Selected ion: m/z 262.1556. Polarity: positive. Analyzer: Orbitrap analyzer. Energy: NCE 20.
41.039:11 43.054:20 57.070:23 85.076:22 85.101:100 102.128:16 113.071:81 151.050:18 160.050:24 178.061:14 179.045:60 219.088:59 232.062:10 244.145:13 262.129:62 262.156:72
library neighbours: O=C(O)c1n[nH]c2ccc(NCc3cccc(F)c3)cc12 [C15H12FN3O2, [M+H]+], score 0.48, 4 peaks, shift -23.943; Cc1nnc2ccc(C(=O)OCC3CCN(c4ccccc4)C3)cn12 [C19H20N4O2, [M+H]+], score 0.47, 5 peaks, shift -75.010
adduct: [M+H]+
neutral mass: 261.1477
candidate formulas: C7H19N9S (-0.3 ppm), C11H20FN3O3 (-2.1 ppm), C14H19N3O2 (+2.3 ppm), C12H24NO3P (-4.0 ppm), C13H24ClNO2 (-4.7 ppm)
formula: C14H19N3O2
